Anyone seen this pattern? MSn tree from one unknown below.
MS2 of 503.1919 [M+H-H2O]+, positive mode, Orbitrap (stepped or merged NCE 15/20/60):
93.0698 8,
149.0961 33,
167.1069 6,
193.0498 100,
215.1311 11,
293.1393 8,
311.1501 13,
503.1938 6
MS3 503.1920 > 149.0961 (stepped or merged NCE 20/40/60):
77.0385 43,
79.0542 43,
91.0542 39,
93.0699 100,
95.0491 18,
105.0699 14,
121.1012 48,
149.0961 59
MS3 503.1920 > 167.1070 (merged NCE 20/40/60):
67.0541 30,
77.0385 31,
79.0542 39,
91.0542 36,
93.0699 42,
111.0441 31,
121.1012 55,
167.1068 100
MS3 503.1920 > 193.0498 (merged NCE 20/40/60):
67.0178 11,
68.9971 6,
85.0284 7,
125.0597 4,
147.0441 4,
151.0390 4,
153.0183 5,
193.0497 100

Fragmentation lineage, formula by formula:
C26H31O10+ -(C16H18O9)-> C10H13O+
C26H31O10+ -(C16H16O8)-> C10H15O2+
C26H31O10+ -(C16H22O6)-> C10H9O4+
What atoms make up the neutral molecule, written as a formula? C26H32O11. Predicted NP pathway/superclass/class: Polyketides / Chromanes / Chromones. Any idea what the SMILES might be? Cc1cc(=O)c2c(O)cc(OC3OC(COC(=O)C4=CCC(C(C)(C)O)CC4)C(O)C(O)C3O)cc2o1. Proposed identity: cypellocarpin C.
